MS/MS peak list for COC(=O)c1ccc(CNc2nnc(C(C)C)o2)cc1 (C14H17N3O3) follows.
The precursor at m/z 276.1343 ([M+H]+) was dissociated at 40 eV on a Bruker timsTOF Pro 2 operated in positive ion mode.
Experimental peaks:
77.0388 (4), 90.0467 (3), 91.0547 (5), 118.0419 (5), 121.0653 (100), 149.0601 (37)
CCS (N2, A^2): 169.0
